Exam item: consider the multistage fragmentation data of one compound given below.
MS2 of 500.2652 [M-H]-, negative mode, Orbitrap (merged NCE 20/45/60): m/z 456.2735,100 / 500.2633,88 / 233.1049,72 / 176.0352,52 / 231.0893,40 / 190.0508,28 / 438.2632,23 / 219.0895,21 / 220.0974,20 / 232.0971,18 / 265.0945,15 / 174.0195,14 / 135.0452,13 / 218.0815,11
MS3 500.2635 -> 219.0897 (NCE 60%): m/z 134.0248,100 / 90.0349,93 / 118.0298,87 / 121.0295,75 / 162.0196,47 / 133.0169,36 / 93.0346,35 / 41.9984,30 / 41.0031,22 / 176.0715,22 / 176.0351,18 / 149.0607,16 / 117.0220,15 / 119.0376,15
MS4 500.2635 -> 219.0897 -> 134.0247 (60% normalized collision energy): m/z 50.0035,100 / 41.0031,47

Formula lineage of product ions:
C28H38NO7- -(C16H25O4)-> C12H13NO3- -(C5H9O)-> C7H4NO2-
Deduce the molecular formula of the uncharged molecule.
C28H39NO7
Can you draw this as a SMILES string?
CC(C)C(C(=O)O)N1Cc2c(cc(O)c3c2OC2(C3)C(C)CCC3C(C)(C)C(O)C(O)CC32C)C1=O
